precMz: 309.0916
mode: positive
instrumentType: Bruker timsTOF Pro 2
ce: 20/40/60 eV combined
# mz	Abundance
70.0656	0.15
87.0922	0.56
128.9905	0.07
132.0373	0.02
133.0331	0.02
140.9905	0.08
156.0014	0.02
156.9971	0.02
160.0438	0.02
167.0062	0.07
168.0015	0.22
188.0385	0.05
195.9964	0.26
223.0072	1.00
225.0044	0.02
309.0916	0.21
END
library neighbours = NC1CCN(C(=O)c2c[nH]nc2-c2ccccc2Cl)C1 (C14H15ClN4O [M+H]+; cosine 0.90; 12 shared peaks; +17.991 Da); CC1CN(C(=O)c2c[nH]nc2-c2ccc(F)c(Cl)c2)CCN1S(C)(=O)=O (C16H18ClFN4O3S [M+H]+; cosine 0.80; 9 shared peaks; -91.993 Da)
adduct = [M+H]+
formula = C14H14ClFN4O
fragments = 223.0072 C10H5ClFN2O+; 128.9905 C6H3ClF+; 87.0922 C4H11N2+; 70.0656 C4H8N+
diagnostic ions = 70.0656 = pyrrolinium (proline/pyrrolidine immonium)
name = 1-[3-(3-chloro-4-fluorophenyl)-1H-pyrazole-4-carbonyl]pyrrolidin-3-amine
smiles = NC1CCN(C(=O)c2c[nH]nc2-c2ccc(F)c(Cl)c2)C1
